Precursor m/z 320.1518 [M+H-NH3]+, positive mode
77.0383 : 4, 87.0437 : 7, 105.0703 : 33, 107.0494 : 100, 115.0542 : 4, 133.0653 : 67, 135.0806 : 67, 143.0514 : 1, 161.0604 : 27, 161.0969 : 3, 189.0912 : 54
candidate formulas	C10H24F4N6S (-2.5 ppm), C20H23F3O (+2.9 ppm), C13H26FN4O3P (-4.7 ppm), C17H24N2O5 (+7.6 ppm); 38 CHNOPSFCl formulas within 10 ppm
formula	C17H24N2O5
fragments	189.0912 C12H13O2+; 161.0604 C10H9O2+; 135.0806 C9H11O+; 133.0653 C9H9O+; 107.0494 C7H7O+; 105.0703 C8H9+; 87.0437 C4H7O2+; 77.0383 C6H5+
rdbe	7
smiles	c1cc(CC(CNC(=O)C2COCCO2)C(N)=O)ccc1OCC
instrument	Bruker timsTOF Pro 2
collision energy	40 eV
ccs	171.5
